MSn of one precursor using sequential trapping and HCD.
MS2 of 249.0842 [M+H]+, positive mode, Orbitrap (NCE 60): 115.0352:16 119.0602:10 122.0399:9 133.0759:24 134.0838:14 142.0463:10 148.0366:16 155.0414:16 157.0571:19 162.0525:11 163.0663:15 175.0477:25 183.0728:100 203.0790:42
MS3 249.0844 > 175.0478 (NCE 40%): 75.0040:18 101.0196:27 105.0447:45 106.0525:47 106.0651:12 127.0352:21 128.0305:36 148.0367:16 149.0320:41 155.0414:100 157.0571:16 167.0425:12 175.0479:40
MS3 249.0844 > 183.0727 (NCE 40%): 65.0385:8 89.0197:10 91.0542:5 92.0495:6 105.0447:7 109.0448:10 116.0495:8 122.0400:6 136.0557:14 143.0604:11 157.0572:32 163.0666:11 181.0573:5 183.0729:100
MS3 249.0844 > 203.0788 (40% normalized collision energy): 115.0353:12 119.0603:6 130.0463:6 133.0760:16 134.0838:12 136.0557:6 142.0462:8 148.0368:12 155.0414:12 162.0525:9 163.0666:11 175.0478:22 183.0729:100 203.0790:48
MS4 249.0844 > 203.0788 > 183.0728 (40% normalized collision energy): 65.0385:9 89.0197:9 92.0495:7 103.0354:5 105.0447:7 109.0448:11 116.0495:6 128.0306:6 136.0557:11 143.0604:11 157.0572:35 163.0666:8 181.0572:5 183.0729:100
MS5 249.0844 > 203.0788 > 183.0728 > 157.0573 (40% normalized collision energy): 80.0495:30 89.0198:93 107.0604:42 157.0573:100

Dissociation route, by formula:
C10H12F3N2O2+ -(C3H6O2)-> C7H6F3N2+
C10H12F3N2O2+ -(CH3FO2)-> C9H9F2N2+
C10H12F3N2O2+ -(CH2O2)-> C9H10F3N2+ -(FH)-> C9H9F2N2+ -(C2H2)-> C7H7F2N2+
- Which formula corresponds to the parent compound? C10H11F3N2O2
- Proposed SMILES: CC(C(=O)O)n1nc(C(F)(F)F)c2c1CCC2
